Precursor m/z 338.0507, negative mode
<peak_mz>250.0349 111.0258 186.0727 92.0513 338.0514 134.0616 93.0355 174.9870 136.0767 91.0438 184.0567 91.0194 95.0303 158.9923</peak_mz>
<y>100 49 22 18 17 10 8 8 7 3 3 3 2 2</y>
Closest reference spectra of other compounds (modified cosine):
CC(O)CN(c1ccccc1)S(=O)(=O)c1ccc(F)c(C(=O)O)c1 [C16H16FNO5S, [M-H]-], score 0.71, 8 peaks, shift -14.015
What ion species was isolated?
[M-H]-
Which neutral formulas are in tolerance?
C9H13F4NO8 (+0.7 ppm), C15H14FNO5S (+0.9 ppm), C14H12F2N3O3P (-1.4 ppm), C9H18N5O3PS2 (-2.6 ppm), C15H9N5O5 (-7.1 ppm); 96 CHNOPSFCl formulas within 10 ppm
Chemical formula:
C15H14FNO5S
Assigned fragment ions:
250.0349 C12H9FNO2S-; 174.9870 C6H4FO3S-; 136.0767 C8H10NO-; 134.0616 C8H8NO-; 111.0258 C6H4FO-
In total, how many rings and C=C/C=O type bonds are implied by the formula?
9
Which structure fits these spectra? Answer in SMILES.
O=C(O)c1cc(F)cc(S(=O)(=O)N(CCO)c2ccccc2)c1
Chemical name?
3-fluoro-5-[(2-hydroxyethyl)(phenyl)sulfamoyl]benzoic acid
MS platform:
Bruker timsTOF Pro 2
Collision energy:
20/40/60 eV combined
Collision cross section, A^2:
169.8
